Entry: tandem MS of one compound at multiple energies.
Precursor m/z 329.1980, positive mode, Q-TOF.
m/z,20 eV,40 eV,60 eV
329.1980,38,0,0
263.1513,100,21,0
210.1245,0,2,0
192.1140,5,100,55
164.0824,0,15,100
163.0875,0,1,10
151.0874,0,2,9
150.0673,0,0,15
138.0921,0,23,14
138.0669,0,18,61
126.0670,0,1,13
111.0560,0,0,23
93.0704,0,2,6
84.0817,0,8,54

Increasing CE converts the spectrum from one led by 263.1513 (C13H19N4O2+) to one led by 164.0824 (C8H10N3O+).
1. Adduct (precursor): [M+H]+
2. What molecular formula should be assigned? C18H24N4O2
3. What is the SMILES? Cn1ccnc(N2CCCC(NC(=O)C3CC4C=CC3C4)C2)c1=O
